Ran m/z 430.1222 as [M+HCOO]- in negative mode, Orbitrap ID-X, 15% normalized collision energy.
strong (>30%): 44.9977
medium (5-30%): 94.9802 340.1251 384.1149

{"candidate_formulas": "C20H17F2N3O3 (+0.5 ppm), C13H25FN3O5PS (+0.9 ppm), C10H15F4N9O3 (+1.6 ppm), C15H15N9O4 (-1.8 ppm), C19H22ClF2NO3 (-4.2 ppm); 60 CHNOPSFCl formulas within 5 ppm", "formula": "C20H17F2N3O3", "fragments": "384.1149 C20H16F2N3O3-, 340.1251 C19H16F2N3O-, 44.9977 CHO2-", "rdbe": "13", "class": "Phenylquinolines", "smiles": "O=C(O)c1cn(-c2ccc(F)cc2)c2cc(N3CCNCC3)c(F)cc2c1=O", "name": "Sarafloxacin"}
